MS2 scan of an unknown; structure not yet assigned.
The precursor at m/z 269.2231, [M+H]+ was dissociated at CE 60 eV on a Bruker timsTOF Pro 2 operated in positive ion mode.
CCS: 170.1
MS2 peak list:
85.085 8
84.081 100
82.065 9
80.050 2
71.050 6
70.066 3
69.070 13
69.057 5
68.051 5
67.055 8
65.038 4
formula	C15H28N2O2
smiles	COC1CCN(C(=O)NC2CCCCCCC2)CC1
